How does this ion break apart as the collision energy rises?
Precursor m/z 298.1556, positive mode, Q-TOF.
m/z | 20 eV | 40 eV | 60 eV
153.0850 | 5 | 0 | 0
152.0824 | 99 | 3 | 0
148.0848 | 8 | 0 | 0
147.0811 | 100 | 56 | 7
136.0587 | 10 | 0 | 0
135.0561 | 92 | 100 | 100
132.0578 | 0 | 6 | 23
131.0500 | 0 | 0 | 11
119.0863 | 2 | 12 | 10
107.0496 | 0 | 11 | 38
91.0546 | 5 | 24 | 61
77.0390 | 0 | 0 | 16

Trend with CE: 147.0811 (C10H11O+) dominant early, 135.0561 (C7H7N2O+) dominant late.
{"adduct": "[M+H]+", "fragments": "152.0824 C7H10N3O+; 147.0811 C10H11O+; 135.0561 C7H7N2O+; 132.0578 C7H6N3+; 131.0500 C9H7O+; 119.0863 C9H11+; 107.0496 C7H7O+; 91.0546 C7H7+", "formula": "C17H19N3O2", "smiles": "O=C(NC1CCCOc2ccccc21)c1cc2n(n1)CCC2"}
